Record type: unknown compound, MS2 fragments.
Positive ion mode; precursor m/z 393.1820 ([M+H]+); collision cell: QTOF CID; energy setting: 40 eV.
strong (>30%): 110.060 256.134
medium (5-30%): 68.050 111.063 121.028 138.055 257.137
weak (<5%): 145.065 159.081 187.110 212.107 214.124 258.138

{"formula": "C23H24N2O4", "smiles": "Cc1cccc2c1OCCC2NC(=O)c1ccccc1OCc1c(C)noc1C", "name": "2-[(3,5-dimethyl-1,2-oxazol-4-yl)methoxy]-N-[(4R)-8-methyl-3,4-dihydro-2H-1-benzopyran-4-yl]benzamide"}
